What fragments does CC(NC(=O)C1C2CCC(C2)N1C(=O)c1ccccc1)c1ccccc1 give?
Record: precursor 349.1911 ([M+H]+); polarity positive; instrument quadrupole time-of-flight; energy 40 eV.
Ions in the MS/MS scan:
77.0386:8 105.0340:100 105.0704:18 200.1076:24
Collision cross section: 187.0
